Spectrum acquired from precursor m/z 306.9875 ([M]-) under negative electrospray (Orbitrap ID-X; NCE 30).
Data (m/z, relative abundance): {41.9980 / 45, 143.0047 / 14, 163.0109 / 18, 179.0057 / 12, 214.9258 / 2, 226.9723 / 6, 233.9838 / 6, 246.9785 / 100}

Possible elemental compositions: C9H4F3N3O4S (-1.7 ppm), C9H8Cl2FN5S (+2.6 ppm), C10H5F4N3S2 (+2.8 ppm), C10H8F2NO4PS (-3.3 ppm), C17H6ClNOS (+3.5 ppm); 35 CHNOPSFCl formulas within 5 ppm
Which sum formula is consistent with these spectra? C9H4F3N3O4S
What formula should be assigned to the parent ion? C9H4F3N3O4S-
Diagnostic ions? 41.9980 = cyanate
Please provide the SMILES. [N+](=O)([O-])c1cc(C(F)(F)F)cc2c1sc(C(N)=O)[n+]2[O-]
What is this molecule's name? CYCLAPOLIN 9
